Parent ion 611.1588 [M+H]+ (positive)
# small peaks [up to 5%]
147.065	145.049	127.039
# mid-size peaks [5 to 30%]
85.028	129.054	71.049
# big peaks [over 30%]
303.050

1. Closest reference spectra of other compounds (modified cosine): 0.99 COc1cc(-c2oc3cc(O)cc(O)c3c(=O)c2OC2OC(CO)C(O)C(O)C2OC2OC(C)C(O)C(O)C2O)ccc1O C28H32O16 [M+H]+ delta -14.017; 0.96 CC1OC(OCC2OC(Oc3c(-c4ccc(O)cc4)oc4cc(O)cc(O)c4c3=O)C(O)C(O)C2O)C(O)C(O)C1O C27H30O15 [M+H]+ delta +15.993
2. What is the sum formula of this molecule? C27H30O16
3. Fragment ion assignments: 303.050 C15H11O7+, 129.054 C6H9O3+, 85.028 C4H5O2+
4. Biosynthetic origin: Shikimates and Phenylpropanoids; Flavonoids
5. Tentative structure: CC1OC(OCC2OC(Oc3c(-c4ccc(O)c(O)c4)oc4cc(O)cc(O)c4c3=O)C(O)C(O)C2O)C(O)C(O)C1O
6. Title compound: RUTIN
7. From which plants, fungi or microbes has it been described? Hypericum perforatum, Styphnolobium japonicum, Vitis vinifera and 667 more
8. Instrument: Orbitrap ID-X
9. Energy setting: NCE 20%
